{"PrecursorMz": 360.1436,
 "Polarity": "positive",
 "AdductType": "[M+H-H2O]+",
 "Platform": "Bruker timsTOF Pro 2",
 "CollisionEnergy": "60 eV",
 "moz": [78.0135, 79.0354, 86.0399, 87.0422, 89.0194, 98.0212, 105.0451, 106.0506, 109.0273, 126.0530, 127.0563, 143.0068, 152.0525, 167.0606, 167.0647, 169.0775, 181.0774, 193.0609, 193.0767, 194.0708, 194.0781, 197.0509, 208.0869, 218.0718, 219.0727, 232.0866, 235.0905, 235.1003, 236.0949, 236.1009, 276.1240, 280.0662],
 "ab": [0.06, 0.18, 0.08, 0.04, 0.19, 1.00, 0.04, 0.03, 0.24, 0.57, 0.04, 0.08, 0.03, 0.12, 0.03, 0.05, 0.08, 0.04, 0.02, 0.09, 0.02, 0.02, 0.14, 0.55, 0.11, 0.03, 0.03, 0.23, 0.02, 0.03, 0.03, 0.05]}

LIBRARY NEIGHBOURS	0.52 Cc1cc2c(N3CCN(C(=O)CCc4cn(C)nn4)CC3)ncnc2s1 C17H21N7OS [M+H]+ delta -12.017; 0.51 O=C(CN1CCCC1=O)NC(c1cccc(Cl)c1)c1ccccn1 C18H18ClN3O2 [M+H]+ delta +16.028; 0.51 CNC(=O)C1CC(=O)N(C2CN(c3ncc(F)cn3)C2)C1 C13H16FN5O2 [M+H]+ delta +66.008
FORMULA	C18H18F3N5O
SMILES	Cc1nn(-c2ccccc2)c2nc(C(=O)NC(CCN)C(F)(F)F)ccc12
NAME	N-(4-amino-1,1,1-trifluorobutan-2-yl)-3-methyl-1-phenyl-1H-pyrazolo[3,4-b]pyridine-6-carboxamide
